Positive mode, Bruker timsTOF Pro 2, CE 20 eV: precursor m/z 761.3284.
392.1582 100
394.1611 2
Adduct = [2M+Na]+
Neutral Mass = 369.1689
Formula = C20H23N3O4
